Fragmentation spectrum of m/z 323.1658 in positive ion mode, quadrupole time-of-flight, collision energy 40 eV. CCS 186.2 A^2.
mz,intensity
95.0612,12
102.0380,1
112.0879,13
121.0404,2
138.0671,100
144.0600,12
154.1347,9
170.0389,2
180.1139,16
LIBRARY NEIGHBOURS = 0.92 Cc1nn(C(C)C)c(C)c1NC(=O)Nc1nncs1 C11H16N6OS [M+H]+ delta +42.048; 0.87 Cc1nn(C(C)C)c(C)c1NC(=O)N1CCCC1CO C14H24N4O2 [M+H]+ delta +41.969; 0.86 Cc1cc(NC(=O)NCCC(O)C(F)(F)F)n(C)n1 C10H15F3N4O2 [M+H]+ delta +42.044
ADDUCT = [M+H]+
FORMULA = C14H22N6OS
SMILES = Cc1nn(C(C)C)c(C)c1NC(=O)Nc1nnc(C(C)C)s1
NAME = 1-[3,5-dimethyl-1-(propan-2-yl)-1H-pyrazol-4-yl]-3-[5-(propan-2-yl)-1,3,4-thiadiazol-2-yl]urea
